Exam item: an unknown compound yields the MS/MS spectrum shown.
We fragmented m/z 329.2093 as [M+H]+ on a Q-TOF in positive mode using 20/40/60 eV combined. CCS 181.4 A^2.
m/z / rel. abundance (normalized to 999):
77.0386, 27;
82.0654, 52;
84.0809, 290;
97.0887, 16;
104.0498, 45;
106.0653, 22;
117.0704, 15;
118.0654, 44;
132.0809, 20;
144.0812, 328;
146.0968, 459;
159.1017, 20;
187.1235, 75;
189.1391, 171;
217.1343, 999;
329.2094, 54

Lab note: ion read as [M+H]+, so M = 329.2093 - 1.0073 = 328.2020 Da.
25 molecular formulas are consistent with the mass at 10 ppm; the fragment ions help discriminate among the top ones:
C17H24N6O +2.6 ppm, 99%
C12H30FN4O3P -5.9 ppm, 51%
C10H29N6O4P +9.9 ppm, 61%
Fragments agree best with C17H24N6O, which has 9 rings plus double bonds and a +2.6 ppm error.
Explained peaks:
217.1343 C13H17N2O+, loss of C4H8N4
189.1391 C12H17N2+, loss of C5H8N4O
187.1235 C12H15N2+, loss of C5H10N4O
146.0968 C10H12N+, loss of C7H13N5O
144.0812 C10H10N+, loss of C7H15N5O
84.0809 C5H10N+, loss of C12H15N5O; tetrahydropyridinium (piperidine type)
82.0654 C5H8N+, loss of C12H17N5O
Fragment-to-structure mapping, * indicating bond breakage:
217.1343 *CN(C)C1CCCN(c2ccccc2)C1=O
Conclusion: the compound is CCCn1nnnc1CN(C)C1CCCN(c2ccccc2)C1=O, formula C17H24N6O.
